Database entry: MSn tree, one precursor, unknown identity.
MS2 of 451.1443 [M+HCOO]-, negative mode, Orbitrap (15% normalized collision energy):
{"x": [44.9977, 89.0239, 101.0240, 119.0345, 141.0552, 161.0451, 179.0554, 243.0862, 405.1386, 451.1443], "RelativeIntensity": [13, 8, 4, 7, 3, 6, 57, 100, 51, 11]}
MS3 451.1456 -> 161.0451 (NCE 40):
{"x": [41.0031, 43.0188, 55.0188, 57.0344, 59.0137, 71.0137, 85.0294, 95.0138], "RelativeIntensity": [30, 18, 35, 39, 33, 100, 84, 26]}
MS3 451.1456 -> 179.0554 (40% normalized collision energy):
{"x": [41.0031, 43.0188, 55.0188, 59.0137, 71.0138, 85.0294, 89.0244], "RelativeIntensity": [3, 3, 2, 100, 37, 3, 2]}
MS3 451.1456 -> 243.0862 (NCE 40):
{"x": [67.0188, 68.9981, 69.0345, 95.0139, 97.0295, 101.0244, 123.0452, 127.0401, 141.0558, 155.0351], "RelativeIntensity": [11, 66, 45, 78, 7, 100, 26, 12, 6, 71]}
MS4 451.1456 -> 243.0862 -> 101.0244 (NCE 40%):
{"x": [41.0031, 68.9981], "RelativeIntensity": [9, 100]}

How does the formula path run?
C18H27O13- -(C12H18O8)-> C6H9O5-
C18H27O13- -(C12H16O7)-> C6H11O6-
C18H27O13- -(C7H12O7)-> C11H15O6- -(C7H10O3)-> C4H5O3-
1. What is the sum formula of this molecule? C17H26O11
2. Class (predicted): Organooxygen compounds / Carbohydrates and carbohydrate conjugates
3. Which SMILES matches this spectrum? COC(=O)C1=COC(OC2OC(CO)C(O)C(O)C2O)C2C(C)OC(O)CC12
4. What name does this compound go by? Morroniside
5. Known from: Lonicera tatarica, Lonicera japonica and others
